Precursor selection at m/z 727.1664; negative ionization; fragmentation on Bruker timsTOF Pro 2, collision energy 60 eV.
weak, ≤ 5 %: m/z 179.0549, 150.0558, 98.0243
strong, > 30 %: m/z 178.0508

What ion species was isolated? [2M-H]-
Identify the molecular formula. C17H14F2N2O5
Q: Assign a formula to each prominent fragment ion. 178.0508 C9H8NO3-
Which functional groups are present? carboxylic acid, amide, lactam, benzene ring, furan, aryl fluoride
Structure, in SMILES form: O=C(O)c1ccc(CNC(=O)C2CC(=O)N(c3ccc(F)cc3F)C2)o1
